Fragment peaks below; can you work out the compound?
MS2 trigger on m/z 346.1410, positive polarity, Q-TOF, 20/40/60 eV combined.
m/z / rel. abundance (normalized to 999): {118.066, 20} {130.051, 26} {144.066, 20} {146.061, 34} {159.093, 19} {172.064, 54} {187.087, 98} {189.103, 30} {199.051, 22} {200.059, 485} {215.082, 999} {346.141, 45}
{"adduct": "[M+H]+", "formula": "C17H19N3O5", "smiles": "C(=O)(c1cn(C)nc1-c1ccccc1OC)N1CCOC(C(=O)O)C1"}
